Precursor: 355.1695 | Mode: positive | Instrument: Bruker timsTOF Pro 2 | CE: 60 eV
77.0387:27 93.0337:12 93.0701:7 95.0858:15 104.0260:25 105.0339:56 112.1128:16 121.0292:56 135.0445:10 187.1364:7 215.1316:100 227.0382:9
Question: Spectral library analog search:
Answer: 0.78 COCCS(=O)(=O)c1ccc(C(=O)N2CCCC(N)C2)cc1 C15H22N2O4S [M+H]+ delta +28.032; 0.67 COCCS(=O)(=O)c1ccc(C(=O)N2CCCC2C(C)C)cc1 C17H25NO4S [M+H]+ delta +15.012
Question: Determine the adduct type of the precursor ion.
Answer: [M+H]+
Question: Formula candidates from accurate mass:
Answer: C12H21F3N6O3 (-1.4 ppm), C17H26N2O4S (+2.5 ppm), C15H28F2N2OS2 (+3.1 ppm), C10H18F4N10 (-8.4 ppm); 62 CHNOPSFCl formulas within 10 ppm
Question: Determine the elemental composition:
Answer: C17H26N2O4S
Question: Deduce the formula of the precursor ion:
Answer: C17H27N2O4S+
Question: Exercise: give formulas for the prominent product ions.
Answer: 215.1316 C14H17NO+, 105.0339 C7H5O+, 77.0387 C6H5+
Question: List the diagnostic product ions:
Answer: 105.0339 = benzoyl; 77.0387 = phenyl
Question: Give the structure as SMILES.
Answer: c1(S(=O)(=O)CCOC)ccc(C(=O)N2CCCC(C)C2CN)cc1
